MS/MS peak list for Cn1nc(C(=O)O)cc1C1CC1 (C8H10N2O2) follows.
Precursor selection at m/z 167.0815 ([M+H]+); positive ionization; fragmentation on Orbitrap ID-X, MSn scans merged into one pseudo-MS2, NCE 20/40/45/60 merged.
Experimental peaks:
peak_mz	I(rel)	annotation
42.034	7
53.038	35
65.038	5
80.049	10
81.045	5	C4H5N2+
81.057	5
139.050	6	C6H7N2O2+
149.071	67	C8H9N2O+
167.082	100	C8H11N2O2+
